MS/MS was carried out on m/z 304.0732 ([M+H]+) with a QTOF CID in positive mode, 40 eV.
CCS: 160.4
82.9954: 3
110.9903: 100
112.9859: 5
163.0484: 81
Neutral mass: 303.0653. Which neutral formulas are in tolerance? C15H14NO4P (-0.4 ppm), C12H12F3N3OS (+2.0 ppm), C12H15FNO5P (-4.2 ppm), C12H10ClN7O (+7.9 ppm), C7H19ClN5O2PS (-8.7 ppm); 56 CHNOPSFCl formulas within 10 ppm. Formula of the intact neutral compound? C12H12F3N3OS. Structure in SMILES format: FC(F)(F)Cn1ccnc1CN(C)C(=O)c1cccs1. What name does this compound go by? N-methyl-N-{[1-(2,2,2-trifluoroethyl)-1H-imidazol-2-yl]methyl}thiophene-2-carboxamide.
